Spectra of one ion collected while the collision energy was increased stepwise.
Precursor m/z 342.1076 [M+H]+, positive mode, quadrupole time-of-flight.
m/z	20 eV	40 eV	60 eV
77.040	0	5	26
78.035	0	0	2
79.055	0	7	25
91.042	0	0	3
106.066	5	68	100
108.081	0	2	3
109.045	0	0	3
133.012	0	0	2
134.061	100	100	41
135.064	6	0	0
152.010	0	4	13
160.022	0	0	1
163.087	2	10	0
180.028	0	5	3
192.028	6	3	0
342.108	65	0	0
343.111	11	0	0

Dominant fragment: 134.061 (C8H8NO+) at low energy, 106.066 (C7H8N+) at high energy.
{"fragments": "163.087 C9H11N2O+; 134.061 C8H8NO+; 106.066 C7H8N+", "formula": "C18H16FN3OS", "smiles": "Cc1ccc(C(=O)NCc2nc(-c3ccccc3F)cs2)c(C)n1"}
